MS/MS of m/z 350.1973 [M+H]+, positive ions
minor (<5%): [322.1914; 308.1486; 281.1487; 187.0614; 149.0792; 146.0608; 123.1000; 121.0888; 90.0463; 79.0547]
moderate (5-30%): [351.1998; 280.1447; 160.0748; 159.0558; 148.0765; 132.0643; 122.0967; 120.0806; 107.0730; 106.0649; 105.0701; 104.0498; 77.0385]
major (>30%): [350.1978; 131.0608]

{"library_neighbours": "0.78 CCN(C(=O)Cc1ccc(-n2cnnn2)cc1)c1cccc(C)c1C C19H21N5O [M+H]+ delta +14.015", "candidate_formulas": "C12H24F5N5O (-0.2 ppm), C20H23N5O (-0.7 ppm), C12H25ClFN9 (-1.5 ppm), C14H28ClF4N3 (-2.2 ppm), C20H28FNOS (+7.0 ppm); 27 CHNOPSFCl formulas within 10 ppm", "formula": "C20H23N5O", "fragments": "148.0765 C9H10NO+, 122.0967 C8H12N+, 105.0701 C8H9+", "smiles": "Cc1ccc(C)c(N(C(=O)Cc2ccc(-n3cnnn3)cc2)C(C)C)c1", "instrument": "Bruker timsTOF Pro 2", "collision_energy": "20/40/60 eV combined", "ccs": "201.4"}
